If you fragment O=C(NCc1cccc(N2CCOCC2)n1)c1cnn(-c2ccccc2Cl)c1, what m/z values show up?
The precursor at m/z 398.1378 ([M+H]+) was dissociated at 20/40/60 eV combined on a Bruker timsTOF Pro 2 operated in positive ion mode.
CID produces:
strong [over 30%]: 205.017 398.139 | medium [5 to 30%]: 150.012 177.103 | weak [up to 5%]: 138.011 142.053 177.022 178.007
Collision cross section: 198.4
